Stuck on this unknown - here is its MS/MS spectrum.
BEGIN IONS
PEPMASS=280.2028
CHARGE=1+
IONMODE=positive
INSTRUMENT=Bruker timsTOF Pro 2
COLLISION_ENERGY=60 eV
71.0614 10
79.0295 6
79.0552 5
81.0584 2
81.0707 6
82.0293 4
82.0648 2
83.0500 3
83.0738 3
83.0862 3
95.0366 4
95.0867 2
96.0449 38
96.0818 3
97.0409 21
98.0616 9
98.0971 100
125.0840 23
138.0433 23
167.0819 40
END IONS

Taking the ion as [M+H]+, the neutral mass is 280.2028 - 1.0073 = 279.1955 Da.
9 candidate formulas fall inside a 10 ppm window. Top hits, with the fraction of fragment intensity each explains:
C13H30NO3P -2.9 ppm, 64%
C15H25N3O2 +3.0 ppm, 100%
C10H26ClN7 +6.1 ppm, 60%
C8H22FN9O +8.6 ppm, 70%
Evidence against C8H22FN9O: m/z 138.0433 is matched only by C6H6N2O2+ from C15H25N3O2.
Fragments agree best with C15H25N3O2, which has 5 rings plus double bonds and a +3.0 ppm error.
Peak-by-peak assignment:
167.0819 C8H11N2O2+, loss of C7H15N
138.0433 C6H6N2O2+, loss of C9H20N
125.0840 C7H11NO+, loss of C8H15N2O
98.0971 C6H12N+, loss of C9H14N2O2
98.0616 C5H8NO+, loss of C10H18N2O
97.0409 C4H5N2O+, loss of C11H21NO
96.0449 C5H6NO+, loss of C10H20N2O
81.0707 C6H9+, loss of C9H17N3O2
71.0614 C3H7N2+, loss of C12H19NO2
Bond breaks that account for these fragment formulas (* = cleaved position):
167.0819 *C(=O)NCc1cnc(CCC)o1
138.0433 *Cc1ncc(CNC(*)=O)o1
125.0840 *Cc1cnc(CCC)o1
97.0409 *NCc1cnc(*)o1
Structure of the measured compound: 2,2,4-trimethyl-N-[(2-propyl-1,3-oxazol-5-yl)methyl]pyrrolidine-1-carboxamide, C15H25N3O2, CCCc1ncc(CNC(=O)N2CC(C)CC2(C)C)o1.
